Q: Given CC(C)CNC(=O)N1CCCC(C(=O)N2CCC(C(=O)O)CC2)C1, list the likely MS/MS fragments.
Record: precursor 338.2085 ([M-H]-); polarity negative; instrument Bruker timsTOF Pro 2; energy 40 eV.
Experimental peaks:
110.0611 : 3% C6H8NO-
126.0929 : 14% C7H12NO-
127.0877 : 10% C6H11N2O-
128.0718 : 38% C6H10NO2-
166.1239 : 40% C10H16NO-
178.1240 : 4% C11H16NO-
195.1505 : 66% C11H19N2O-
239.1402 : 100% C12H19N2O3-
265.1193 : 5% C13H17N2O4-
338.2084 : 7% C17H28N3O4-
CCS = 188.4
